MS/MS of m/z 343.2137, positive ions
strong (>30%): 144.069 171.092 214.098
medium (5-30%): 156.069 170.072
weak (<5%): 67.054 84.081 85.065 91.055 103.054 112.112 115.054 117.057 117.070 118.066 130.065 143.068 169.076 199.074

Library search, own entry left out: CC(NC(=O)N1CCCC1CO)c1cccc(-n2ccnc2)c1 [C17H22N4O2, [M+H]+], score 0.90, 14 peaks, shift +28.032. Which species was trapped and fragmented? [M+H]+. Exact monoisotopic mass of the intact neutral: 342.2056. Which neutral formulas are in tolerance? C19H26N4O2 (+2.5 ppm), C18H31ClN2O2 (-2.9 ppm), C16H32F2O3S (+7.0 ppm); 33 CHNOPSFCl formulas within 10 ppm. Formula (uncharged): C19H26N4O2. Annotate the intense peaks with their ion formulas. 214.098 C12H12N3O+; 171.092 C11H11N2+; 144.069 C9H8N2+. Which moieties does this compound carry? urea, benzene ring, imidazole. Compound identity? 3-ethyl-1-{1-[3-(1H-imidazol-1-yl)phenyl]ethyl}-3-[(oxolan-2-yl)methyl]urea. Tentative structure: CCN(CC1CCCO1)C(=O)NC(C)c1cccc(-n2ccnc2)c1. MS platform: Bruker timsTOF Pro 2. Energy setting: 60 eV. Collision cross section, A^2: 188.5.
